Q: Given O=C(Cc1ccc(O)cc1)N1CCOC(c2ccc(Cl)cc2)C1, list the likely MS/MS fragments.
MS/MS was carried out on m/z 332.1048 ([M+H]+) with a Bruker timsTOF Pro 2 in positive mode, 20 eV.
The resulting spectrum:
        MZ       Int. assignment
   107.050         33     C7H7O+
   179.071         18  C10H11O3+
   180.058          7 C10H11ClN+
   198.069        100 C10H13ClNO+
   314.095          3 C18H17ClNO2+
   332.106         85 C18H19ClNO3+
CCS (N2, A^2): 182.8
